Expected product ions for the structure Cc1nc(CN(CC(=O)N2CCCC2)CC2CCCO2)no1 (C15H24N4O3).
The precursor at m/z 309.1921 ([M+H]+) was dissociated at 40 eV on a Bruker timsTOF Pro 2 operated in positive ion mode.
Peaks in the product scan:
210.1245:101[C10H16N3O2+] 181.1338:66[C10H17N2O+] 128.1074:503[C7H14NO+] 126.0918:447[C7H12NO+] 96.0811:119[C6H10N+] 85.0649:109[C5H9O+] 84.0808:999[C5H10N+] 70.0651:74[C4H8N+]
Ion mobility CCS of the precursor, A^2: 174.8
